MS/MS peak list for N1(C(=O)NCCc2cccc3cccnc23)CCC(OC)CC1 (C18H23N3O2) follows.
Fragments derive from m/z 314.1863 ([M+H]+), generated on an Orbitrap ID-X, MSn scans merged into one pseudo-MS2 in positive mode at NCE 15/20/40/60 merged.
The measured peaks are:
high (over 30%): m/z 156.0807 [C11H10N+] 199.0866 [C12H11N2O+]
mid (5 to 30%): m/z 84.0807 [C5H10N+] 116.1069 [C6H14NO+] 154.0651 [C11H8N+] 128.0620 56.0494 [C3H6N+] 314.1868 [C18H24N3O2+]
